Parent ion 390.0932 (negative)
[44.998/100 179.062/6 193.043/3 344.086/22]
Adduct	[M+HCOO]-
Neutral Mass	345.0947
Formula	C17H16FN3O2S
Smiles	Cc1nc(-c2ccco2)sc1CNC(=O)NCc1ccc(F)cc1
Instrument	Orbitrap ID-X
Collision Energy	20% (normalized)
